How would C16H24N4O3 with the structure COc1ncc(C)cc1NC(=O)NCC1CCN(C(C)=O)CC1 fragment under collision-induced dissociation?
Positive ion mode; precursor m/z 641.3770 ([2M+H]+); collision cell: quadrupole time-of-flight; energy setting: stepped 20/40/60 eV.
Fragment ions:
- short: 98.099,165.069
- medium: 141.105,140.083 [C6H10N3O+],183.112 [C9H15N2O2+],165.056,141.092,321.193 [C16H25N4O3+]
- tall: 139.088 [C7H11N2O+]
